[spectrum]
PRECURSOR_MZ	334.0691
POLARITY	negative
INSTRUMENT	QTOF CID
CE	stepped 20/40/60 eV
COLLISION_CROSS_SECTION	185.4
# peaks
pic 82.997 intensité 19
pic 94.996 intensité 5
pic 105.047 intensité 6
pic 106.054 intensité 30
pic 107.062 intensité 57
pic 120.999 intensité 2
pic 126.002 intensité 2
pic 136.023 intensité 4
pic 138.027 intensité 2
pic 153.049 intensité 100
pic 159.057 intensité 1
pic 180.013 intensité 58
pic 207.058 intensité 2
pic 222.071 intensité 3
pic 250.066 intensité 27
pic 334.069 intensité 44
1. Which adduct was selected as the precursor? [M-H]-
2. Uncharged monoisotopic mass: 335.0762
3. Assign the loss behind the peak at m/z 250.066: C4H4S
4. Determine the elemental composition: C15H17N3O2S2
5. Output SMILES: CSCc1ccnc(NC(=O)C(C)NC(=O)c2cccs2)c1
6. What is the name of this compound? N-{4-[(methylsulfanyl)methyl]pyridin-2-yl}-2-[(thiophen-2-yl)formamido]propanamide
